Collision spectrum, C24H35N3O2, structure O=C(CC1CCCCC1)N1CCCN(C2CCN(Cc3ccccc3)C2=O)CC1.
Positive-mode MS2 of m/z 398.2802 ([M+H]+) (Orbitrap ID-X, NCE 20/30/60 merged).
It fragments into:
55.0542 (9), 58.0650 (9), 84.0806 (6), 91.0540 (18), 97.1010 (11), 120.0805 (6), 127.1227 (36), 182.1539 (14), 217.1336 (8), 251.2119 (6), 274.1915 (100), 398.2798 (80)
